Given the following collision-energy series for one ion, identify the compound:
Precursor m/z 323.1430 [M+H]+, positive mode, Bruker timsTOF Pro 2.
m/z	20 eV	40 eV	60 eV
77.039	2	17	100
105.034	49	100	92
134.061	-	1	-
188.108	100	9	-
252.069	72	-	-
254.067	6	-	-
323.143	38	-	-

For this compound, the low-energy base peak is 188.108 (C12H14NO+) and the high-energy base peak is 77.039 (C6H5+).
fragments	252.069 C12H14NO3S+; 188.108 C12H14NO+; 105.034 C7H5O+; 77.039 C6H5+
formula	C16H22N2O3S
name	1-benzoyl-3-(pyrrolidine-1-sulfonyl)piperidine
smiles	O=C(c1ccccc1)N1CCCC(S(=O)(=O)N2CCCC2)C1
